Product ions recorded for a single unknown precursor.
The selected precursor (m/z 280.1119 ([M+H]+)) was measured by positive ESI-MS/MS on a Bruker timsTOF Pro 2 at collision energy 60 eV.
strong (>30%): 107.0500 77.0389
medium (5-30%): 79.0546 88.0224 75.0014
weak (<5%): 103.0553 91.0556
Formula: C13H17N3O2S
Groups: phenol; alcohol; benzene ring
Smiles: CCc1nsc(NC(CO)Cc2ccc(O)cc2)n1
